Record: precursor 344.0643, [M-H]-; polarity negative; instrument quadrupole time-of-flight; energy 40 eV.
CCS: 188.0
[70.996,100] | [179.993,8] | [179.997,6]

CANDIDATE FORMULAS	C15H15N5OS2 (-0.7 ppm), C10H16FNO11 (+2.4 ppm), C15H18ClFNO3P (+5.5 ppm); 95 CHNOPSFCl formulas within 10 ppm
FORMULA	C15H15N5OS2
SMILES	Cc1nc(-c2ccsc2)sc1C(=O)NCCNc1ncccn1
